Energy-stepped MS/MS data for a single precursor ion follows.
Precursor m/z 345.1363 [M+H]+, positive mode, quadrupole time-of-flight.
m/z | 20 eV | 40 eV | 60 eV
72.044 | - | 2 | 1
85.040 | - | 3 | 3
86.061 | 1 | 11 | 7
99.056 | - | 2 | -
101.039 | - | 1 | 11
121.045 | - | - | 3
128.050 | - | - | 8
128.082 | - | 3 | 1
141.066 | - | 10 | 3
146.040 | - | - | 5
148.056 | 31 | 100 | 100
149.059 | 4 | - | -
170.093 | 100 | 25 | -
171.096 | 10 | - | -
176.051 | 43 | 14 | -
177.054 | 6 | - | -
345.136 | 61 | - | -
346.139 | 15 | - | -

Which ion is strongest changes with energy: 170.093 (C7H12N3O2+) at the low end, 148.056 (C9H7FN+) at the high end.
1. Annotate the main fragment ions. 176.051 C10H7FNO+; 170.093 C7H12N3O2+; 148.056 C9H7FN+; 141.066 C6H9N2O2+; 101.039 C8H5+; 86.061 C4H8NO+
2. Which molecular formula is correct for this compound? C17H17FN4O3
3. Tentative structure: Cc1nnc(C2CN(C(=O)Cc3c[nH]c4ccc(F)cc34)CCO2)o1
